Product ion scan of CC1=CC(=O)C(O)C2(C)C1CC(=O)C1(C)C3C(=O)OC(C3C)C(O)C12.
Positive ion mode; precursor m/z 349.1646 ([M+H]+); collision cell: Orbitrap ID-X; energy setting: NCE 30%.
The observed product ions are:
331.156 100; 285.151 89; 313.146 83; 303.162 83; 239.144 72; 257.155 51; 267.139 42
